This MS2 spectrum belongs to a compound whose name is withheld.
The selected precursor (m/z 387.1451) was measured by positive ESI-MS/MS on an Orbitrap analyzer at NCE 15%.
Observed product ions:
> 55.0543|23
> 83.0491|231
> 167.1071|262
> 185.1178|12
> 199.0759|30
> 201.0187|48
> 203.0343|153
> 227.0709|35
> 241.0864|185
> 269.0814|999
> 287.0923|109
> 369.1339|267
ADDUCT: [M+H]+
FORMULA: C21H22O7
SMILES: CC=C(C)C(=O)OC(C)(C)C(O)COc1c2occc2cc2ccc(=O)oc12
